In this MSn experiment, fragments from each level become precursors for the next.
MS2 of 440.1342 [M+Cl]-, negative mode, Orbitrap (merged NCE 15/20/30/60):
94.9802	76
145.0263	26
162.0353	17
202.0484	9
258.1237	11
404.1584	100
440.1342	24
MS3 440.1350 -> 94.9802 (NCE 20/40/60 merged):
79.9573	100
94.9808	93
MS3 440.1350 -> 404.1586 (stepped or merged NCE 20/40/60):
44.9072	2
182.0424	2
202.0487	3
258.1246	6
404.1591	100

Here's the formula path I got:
C21H22ClF3N3O2- -(ClH)-> C21H21F3N3O2-
- What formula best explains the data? C21H22F3N3O2
- 2D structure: O=C(CNC(=O)c1cccc(C(F)(F)F)c1)NC1CCN(Cc2ccccc2)C1
